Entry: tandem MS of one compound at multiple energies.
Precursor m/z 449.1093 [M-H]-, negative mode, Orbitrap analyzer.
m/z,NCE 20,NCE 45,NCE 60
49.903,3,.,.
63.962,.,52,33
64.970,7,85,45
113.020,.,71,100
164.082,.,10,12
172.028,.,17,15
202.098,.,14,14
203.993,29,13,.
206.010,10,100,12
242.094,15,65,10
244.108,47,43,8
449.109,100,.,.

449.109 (C20H19F2N4O4S-) rules the low-energy spectrum, and 113.020 (C6H3F2-) rules the high-energy one.
- Formula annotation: C20H20F2N4O4S
- What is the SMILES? Cc1oc(-c2[nH]ncc2C(=O)N2CCCC2)cc1S(=O)(=O)NCc1cc(F)ccc1F
- Proper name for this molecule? N-[(2,5-DIFLUOROPHENYL)METHYL]-2-METHYL-5-[4-(PYRROLIDINE-1-CARBONYL)-1H-PYRAZOL-5-YL]FURAN-3-SULFONAMIDE
